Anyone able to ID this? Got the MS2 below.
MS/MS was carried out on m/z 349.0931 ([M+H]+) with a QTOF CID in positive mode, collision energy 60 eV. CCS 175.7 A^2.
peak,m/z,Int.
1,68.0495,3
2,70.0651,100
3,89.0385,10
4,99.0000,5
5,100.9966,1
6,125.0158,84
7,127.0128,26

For [M+H]+ the neutral molecule weighs 349.0931 - 1.0073 = 348.0858.
Mass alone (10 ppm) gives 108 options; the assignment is C15H16ClF3N2O2, error +1.7 ppm, RDBE 7.
Interpretation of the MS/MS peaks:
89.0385 C7H5+, loss of C8H12ClF3N2O2
70.0651 C4H8N+, loss of C11H9ClF3NO2; pyrrolinium (proline/pyrrolidine immonium)
Substructures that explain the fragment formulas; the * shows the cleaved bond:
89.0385 *Cc1cccc(*)c1
70.0651 *C1CCCN1*
These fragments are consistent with 1-[2-(3-chlorophenyl)acetyl]-N-(2,2,2-trifluoroethyl)pyrrolidine-2-carboxamide, C15H16ClF3N2O2 (C(=O)(Cc1cccc(Cl)c1)N1CCCC1C(=O)NCC(F)(F)F).
